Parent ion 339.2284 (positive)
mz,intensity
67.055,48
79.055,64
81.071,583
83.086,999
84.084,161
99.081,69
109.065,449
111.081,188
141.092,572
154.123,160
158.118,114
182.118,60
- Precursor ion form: [M+H]+
- Neutral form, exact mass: 338.2206
- Candidate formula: C18H30N2O4
- What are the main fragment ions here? 141.092 C8H13O2+; 83.086 C6H11+; 81.071 C6H9+
- Which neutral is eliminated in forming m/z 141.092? C10H18N2O2
- IHD? 5
- 2D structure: COC(=O)CC1(NC(=O)C(C)NC(=O)C2CCCCC2)CCCC1
- Instrument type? Bruker timsTOF Pro 2
- Which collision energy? 40 eV
- Collision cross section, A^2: 186.9
